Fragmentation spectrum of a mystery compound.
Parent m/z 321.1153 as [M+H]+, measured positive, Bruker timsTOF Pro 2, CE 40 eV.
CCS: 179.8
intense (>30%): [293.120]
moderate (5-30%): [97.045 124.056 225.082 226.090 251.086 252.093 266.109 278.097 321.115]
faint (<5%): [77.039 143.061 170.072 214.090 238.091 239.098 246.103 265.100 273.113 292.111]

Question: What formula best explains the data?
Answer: C18H13FN4O
Question: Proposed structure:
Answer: Cc1cc(F)c2[nH]c(-c3ccc(Oc4cnccn4)cc3)nc2c1
